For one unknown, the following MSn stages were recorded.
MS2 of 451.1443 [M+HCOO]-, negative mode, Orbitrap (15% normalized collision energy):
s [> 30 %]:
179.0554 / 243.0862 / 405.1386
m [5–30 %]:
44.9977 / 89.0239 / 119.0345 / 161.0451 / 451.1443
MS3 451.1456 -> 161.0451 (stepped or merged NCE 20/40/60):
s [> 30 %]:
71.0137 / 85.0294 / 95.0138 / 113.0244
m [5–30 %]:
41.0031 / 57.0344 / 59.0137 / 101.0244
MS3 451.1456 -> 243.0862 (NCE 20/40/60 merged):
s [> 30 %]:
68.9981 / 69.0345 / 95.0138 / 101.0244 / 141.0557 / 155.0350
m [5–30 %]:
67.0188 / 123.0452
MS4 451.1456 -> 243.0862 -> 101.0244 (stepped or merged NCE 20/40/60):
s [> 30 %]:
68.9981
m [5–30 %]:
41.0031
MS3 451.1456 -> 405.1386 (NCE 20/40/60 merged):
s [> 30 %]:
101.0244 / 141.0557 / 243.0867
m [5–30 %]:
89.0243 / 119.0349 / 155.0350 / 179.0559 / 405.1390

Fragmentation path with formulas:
C18H27O13- -(C12H18O8)-> C6H9O5-
C18H27O13- -(C7H12O7)-> C11H15O6- -(C7H10O3)-> C4H5O3-
C18H27O13- -(CH2O2)-> C17H25O11-
- Assigned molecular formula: C17H26O11
- What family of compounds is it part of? Organooxygen compounds / Carbohydrates and carbohydrate conjugates
- Output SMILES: COC(=O)C1=COC(OC2OC(CO)C(O)C(O)C2O)C2C(C)OC(O)CC12
- State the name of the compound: Morroniside
